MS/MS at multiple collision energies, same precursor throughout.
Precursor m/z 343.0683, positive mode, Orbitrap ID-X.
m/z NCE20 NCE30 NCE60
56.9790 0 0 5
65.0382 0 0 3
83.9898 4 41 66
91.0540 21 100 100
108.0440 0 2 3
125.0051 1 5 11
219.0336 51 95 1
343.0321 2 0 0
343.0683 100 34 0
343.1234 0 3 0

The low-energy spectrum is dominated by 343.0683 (C16H15N4OS2+), the high-energy spectrum by 91.0540 (C7H7+).
adduct: [M+H]+
fragments: 219.0336 C9H7N4OS+; 91.0540 C7H7+
formula: C16H14N4OS2
smiles: Cc1occc1-c1nn2c(CSCc3ccccc3)nnc2s1
